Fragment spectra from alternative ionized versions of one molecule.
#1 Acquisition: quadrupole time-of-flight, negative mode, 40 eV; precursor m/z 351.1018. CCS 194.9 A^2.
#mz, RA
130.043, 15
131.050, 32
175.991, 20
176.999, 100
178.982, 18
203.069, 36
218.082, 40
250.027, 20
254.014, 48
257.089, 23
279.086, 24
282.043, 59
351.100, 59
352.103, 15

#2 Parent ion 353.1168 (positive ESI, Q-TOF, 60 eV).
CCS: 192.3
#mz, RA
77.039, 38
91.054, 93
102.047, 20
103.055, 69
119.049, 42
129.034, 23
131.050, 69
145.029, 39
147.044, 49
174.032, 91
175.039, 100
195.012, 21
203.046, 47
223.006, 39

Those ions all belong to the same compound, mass 352.1091 from 351.1018 as [M-H]-, 352.1095 from 353.1168 as [M+H]+.
Elemental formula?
C16H20N2O5S
Fragmentation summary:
from the [M+H]+ precursor, 175.039 C10H7O3+, 147.044 C9H7O2+, 145.029 C9H5O2+, 131.050 C9H7O+, 103.055 C8H7+
Identify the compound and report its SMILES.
c1(S(=O)(=O)NC2CCNC2)ccc2oc(C(=O)OCC)c(C)c2c1
